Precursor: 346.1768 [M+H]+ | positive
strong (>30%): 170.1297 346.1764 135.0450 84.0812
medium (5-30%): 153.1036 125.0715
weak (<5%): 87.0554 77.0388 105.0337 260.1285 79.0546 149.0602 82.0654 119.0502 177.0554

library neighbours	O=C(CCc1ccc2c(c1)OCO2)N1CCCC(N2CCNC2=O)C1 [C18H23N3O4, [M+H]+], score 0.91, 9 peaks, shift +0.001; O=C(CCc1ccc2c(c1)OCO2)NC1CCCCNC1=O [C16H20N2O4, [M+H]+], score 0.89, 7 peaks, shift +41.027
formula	C18H23N3O4
fragments	170.1297 C8H16N3O+, 135.0450 C8H7O2+, 84.0812 C5H10N+
groups	amide, urea, benzene ring, piperidine
name	1-{1-[3-(1,3-dioxaindan-5-yl)propanoyl]piperidin-4-yl}imidazolidin-2-one
smiles	O=C(CCc1ccc2c(c1)OCO2)N1CCC(N2CCNC2=O)CC1
instrument	Bruker timsTOF Pro 2
collision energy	20/40/60 eV combined
ccs	178.9
